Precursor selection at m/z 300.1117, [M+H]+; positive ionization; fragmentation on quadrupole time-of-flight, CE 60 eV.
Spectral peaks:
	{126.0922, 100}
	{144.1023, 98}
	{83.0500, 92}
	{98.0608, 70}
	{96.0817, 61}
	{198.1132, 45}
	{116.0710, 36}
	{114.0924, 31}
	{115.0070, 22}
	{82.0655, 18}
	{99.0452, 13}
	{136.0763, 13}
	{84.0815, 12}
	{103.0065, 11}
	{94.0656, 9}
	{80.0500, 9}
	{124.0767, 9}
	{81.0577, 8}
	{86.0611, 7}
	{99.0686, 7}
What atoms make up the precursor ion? C13H19ClN3O3+
Give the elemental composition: C13H18ClN3O3
Ring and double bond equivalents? 6
Which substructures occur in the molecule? amide; morpholine; pyrazole; aryl chloride
Suggested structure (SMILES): O=C(CCn1cc(Cl)cn1)N1CCOCC12CCOC2
